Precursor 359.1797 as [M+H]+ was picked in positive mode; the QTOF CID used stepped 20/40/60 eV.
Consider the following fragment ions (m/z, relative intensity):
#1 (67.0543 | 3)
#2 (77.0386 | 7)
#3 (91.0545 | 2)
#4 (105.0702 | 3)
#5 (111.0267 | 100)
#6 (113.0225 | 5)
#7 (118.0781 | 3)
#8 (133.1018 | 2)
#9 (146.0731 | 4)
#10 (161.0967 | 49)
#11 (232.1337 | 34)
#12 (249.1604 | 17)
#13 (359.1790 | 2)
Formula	C20H26N2O2S
Smiles	CC(NC(=O)CCNC(=O)c1ccc(C(C)(C)C)cc1)c1cccs1
Name	3-[(4-tert-butylphenyl)formamido]-N-[1-(thiophen-2-yl)ethyl]propanamide
